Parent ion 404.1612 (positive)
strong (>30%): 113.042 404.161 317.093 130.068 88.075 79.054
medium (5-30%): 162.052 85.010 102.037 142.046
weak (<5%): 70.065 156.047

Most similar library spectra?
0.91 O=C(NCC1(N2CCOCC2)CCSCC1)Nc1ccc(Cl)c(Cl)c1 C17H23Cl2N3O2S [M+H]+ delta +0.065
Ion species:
[M+H]+
Neutral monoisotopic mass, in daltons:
403.1541
Give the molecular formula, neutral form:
C18H24F3N3O2S
Label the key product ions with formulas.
317.093 C14H16F3N2OS+; 162.052 C7H7F3N+; 142.046 C7H6F2N+; 130.068 C6H12NS+; 113.042 C6H9S+; 88.075 C4H10NO+; 85.010 C4H5S+; 79.054 C6H7+
Which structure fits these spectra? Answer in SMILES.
O=C(NCC1(N2CCOCC2)CCSCC1)Nc1ccccc1C(F)(F)F
Which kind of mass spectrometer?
Orbitrap ID-X
Energy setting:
NCE 20/30/60 merged
